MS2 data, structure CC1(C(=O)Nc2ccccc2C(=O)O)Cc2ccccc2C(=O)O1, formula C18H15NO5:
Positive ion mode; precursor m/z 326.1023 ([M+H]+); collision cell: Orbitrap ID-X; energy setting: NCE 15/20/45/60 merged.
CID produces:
115.0538/44.4 [C9H7+]
117.0695/40.2 [C9H9+]
120.0442/34.3 [C7H6NO+]
133.0282/32.5 [C8H5O2+]
133.0644/38.0 [C9H9O+]
138.0550/54.5 [C7H8NO2+]
143.0488/95.5 [C10H7O+]
145.0646/35.5 [C10H9O+]
161.0597/26.5 [C10H9O2+]
189.0547/100.0 [C11H9O3+]
262.0864/21.9 [C17H12NO2+]
290.0815/37.6 [C18H12NO3+]
308.0919/72.9 [C18H14NO4+]
326.0995/68.4
